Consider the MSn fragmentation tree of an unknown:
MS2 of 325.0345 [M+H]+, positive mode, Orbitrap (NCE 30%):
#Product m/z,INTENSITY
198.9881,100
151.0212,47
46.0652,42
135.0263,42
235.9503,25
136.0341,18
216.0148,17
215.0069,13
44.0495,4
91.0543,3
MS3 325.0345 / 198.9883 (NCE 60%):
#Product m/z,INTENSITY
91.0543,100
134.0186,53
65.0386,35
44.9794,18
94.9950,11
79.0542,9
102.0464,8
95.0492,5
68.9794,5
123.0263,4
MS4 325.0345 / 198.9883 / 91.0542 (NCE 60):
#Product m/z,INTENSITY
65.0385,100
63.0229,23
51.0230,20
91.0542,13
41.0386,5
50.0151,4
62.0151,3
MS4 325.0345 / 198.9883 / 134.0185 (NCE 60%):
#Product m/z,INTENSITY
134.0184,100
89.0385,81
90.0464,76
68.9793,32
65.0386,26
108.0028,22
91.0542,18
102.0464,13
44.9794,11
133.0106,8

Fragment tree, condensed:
C10H17N2O4S3+, minus C2H10N2O2S gives C8H7O2S2+, minus HO2S gives C8H6S+
Q: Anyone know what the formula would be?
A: C10H16N2O4S3
Q: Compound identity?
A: dorzolamide
Q: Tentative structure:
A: CCNC1CC(C)S(=O)(=O)c2sc(S(N)(=O)=O)cc21
